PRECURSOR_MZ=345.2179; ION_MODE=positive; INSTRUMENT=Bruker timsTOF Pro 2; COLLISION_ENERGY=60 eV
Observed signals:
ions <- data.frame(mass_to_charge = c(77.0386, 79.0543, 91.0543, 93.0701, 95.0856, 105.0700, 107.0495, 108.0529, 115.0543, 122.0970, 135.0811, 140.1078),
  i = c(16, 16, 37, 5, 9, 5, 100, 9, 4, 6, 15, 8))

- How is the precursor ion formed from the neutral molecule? [M+H]+
- Which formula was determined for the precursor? C20H29N2O3+
- Ion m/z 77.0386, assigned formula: C6H5+
- Do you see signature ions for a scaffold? 91.0543 = benzyl/tropylium; 77.0386 = phenyl
- So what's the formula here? C20H28N2O3
- 2D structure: CCOc1ccccc1C(CC)NC(=O)N1CC2C3CCC(O3)C2C1
